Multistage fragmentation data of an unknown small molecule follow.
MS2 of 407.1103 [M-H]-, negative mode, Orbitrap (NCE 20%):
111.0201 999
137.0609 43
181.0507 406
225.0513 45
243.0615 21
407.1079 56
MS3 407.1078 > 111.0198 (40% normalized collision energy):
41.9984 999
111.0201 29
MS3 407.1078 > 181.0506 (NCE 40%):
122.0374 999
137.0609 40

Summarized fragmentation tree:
C18H19N2O9- -(C14H16O7)-> C4H3N2O2-
C18H19N2O9- -(C9H10N2O5)-> C9H9O4-
1. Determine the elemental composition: C18H20N2O9
2. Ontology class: Nucleosides, nucleotides, and analogues > Pyrimidine nucleosides
3. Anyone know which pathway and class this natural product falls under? Carbohydrates; Nucleosides
4. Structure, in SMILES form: COc1cc(O)cc(C)c1C(=O)OC1C(CO)OC(n2ccc(=O)[nH]c2=O)C1O
5. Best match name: Kipukasin I
